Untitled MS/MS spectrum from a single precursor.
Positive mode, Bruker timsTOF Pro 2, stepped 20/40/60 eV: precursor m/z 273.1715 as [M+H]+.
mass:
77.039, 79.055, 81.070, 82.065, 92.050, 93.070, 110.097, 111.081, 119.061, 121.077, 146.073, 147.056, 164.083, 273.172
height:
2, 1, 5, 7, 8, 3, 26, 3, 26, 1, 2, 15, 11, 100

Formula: C15H20N4O
Smiles: O=C(NC12CCCC1NCC2)c1ccnc2c1CCN2
